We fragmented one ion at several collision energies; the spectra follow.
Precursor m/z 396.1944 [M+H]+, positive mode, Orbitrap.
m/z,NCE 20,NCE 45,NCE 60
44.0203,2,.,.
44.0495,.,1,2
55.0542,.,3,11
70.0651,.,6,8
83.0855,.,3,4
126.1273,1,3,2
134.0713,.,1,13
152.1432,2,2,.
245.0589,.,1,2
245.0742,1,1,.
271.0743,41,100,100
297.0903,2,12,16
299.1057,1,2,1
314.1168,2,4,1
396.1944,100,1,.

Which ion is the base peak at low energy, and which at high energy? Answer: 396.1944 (C22H27ClN5+) and 271.0743 (C14H12ClN4+), respectively.
FRAGMENTS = 297.0903 C16H14ClN4+; 271.0743 C14H12ClN4+; 55.0542 C4H7+
FORMULA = C22H26ClN5
SMILES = C1CCC(N2CCN(c3nccn4nc(-c5ccc(Cl)cc5)cc34)CC2)CC1
